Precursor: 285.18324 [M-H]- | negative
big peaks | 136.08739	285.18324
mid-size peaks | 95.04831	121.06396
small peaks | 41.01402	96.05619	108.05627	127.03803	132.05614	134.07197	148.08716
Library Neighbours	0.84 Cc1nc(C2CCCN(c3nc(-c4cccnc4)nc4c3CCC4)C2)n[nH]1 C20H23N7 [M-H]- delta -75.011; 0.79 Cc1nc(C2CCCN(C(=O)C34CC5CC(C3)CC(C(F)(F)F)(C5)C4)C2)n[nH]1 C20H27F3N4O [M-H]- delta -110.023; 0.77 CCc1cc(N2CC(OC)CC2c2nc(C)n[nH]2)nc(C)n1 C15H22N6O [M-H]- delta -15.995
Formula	C15H22N6
Fragments	136.08739 C7H10N3-, 121.06396 C6H7N3-, 108.05627 C5H6N3-, 95.04831 C4H5N3-
Smiles	Cc1nc(C2CCCN(c3cc(C(C)C)ncn3)C2)n[nH]1
Instrument	Orbitrap ID-X
Collision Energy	stepped or merged NCE 20/60
